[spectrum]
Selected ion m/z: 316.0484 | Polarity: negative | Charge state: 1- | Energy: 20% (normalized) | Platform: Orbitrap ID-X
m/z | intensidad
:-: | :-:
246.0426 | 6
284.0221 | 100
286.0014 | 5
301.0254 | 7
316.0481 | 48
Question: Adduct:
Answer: [M-H]-
Question: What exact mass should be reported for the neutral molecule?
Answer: 317.0567
Question: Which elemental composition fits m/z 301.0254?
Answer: C14H8ClN3O3-
Question: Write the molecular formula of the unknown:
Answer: C15H12ClN3O3
Question: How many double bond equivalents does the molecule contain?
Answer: 11
Question: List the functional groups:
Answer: amide, methoxy, benzene ring, pyridine, aryl chloride
Question: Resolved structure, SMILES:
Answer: COc1c(Cl)cc(-c2nc3ncccc3o2)cc1NC(C)=O
Question: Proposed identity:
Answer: N-(3-chloro-2-methoxy-5-[1,3]oxazolo[4,5-b]pyridin-2-ylphenyl)acetamide
